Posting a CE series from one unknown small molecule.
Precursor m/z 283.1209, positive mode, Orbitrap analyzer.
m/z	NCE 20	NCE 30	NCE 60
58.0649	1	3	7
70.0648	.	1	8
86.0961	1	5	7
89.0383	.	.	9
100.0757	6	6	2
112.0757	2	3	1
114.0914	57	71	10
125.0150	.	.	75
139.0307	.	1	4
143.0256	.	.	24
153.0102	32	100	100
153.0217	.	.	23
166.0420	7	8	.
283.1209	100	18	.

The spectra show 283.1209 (C14H20ClN2O2+) as the strongest signal at low energy, with 153.0102 (C8H6ClO+) taking its place at high energy.
Ion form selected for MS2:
[M+H]+
Which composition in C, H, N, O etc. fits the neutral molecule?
C14H19ClN2O2
Structure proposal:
Cc1ccc(C(=O)NCC2CN(C)CCO2)cc1Cl
